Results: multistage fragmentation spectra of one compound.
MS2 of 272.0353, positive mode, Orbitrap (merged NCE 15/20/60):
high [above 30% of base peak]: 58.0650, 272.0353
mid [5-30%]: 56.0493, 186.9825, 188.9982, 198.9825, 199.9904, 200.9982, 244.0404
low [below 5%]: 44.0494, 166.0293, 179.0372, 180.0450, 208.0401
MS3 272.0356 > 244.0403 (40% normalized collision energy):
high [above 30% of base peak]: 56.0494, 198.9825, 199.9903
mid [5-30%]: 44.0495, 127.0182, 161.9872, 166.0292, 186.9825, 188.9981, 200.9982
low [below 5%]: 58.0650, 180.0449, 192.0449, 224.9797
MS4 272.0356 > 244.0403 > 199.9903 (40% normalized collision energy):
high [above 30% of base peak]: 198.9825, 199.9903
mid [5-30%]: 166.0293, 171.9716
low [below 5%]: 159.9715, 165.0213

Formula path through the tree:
C11H12Cl2N3O+ -(CO)-> C10H12Cl2N3+ -(C2H6N)-> C8H6Cl2N2+
{"adduct": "[M+H]+", "formula": "C11H11Cl2N3O", "class": "Carboxylic acids and derivatives / Amino acids, peptides, and analogues", "smiles": "O=C1Nc2cc(Cl)c(Cl)cc2N2CCNCC12", "name": "(Rac)-WAY-161503"}
